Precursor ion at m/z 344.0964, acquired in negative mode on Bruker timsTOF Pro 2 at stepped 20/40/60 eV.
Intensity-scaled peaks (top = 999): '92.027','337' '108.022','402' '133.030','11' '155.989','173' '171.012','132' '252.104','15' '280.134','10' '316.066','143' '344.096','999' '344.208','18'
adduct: [M-H]-
neutral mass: 345.1035
formula: C18H19NO4S
neutral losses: C2H4 (ethylene) to 316.066
rdbe: 10
smiles: O=C(CS(=O)(=O)c1ccc(O)cc1)NC1(c2ccccc2)CCC1
